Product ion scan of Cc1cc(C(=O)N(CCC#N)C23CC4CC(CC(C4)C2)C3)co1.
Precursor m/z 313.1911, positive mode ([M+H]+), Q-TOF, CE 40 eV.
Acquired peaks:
minor: [79.054 [C6H7+]]
moderate: [93.070 [C7H9+],107.086 [C8H11+]]
major: [135.117 [C10H15+]]
Ion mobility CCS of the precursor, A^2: 253.5
